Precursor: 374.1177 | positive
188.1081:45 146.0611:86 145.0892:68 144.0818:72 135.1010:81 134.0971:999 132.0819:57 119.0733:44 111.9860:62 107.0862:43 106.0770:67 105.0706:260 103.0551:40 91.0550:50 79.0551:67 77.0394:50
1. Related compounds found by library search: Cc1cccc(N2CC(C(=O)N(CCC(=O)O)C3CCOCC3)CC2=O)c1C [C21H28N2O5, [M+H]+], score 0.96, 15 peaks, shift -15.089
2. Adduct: [M+H]+
3. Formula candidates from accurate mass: C18H19N3O4S (+2.1 ppm), C21H15F4NO (+3.9 ppm), C10H21ClF5N5S (-5.9 ppm), C11H22ClFN5O4P (+6.0 ppm); 114 CHNOPSFCl formulas within 10 ppm
4. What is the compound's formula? C18H19N3O4S
5. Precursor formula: C18H20N3O4S+
6. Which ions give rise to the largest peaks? 146.0611 C9H8NO+; 145.0892 C10H11N+; 144.0818 C10H10N+; 134.0971 C9H12N+; 105.0706 C8H9+
7. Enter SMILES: Cc1cccc(N2CC(C(=O)NCc3nc(C(=O)O)cs3)CC2=O)c1C
8. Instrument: Bruker timsTOF Pro 2
9. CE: 60 eV
10. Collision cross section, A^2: 181.7
